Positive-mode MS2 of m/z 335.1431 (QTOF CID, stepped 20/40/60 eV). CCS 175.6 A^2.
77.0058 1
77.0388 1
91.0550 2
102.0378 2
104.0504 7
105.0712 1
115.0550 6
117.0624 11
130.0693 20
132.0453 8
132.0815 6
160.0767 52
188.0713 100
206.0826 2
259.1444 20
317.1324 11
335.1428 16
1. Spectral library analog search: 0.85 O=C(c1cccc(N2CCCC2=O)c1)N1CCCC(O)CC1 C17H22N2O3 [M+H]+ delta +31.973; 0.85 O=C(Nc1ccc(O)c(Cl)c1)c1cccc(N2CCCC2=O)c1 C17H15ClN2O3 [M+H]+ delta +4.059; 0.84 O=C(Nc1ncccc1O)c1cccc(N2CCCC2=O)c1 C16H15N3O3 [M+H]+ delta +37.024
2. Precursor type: [M+H]+
3. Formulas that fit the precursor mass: C7H18ClF3N10 (+0.5 ppm), C17H22N2O3S (+2.1 ppm), C19H20F2O3 (-6.7 ppm); 63 CHNOPSFCl formulas within 10 ppm
4. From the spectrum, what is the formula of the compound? C17H22N2O3S
5. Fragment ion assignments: 259.1444 C15H19N2O2+, 188.0713 C11H10NO2+, 160.0767 C10H10NO+, 130.0693 C6H12NS+, 117.0624 C5H11NS+
6. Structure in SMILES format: CC1(C)CN(C(=O)c2cccc(N3CCCC3=O)c2)CCS1=O
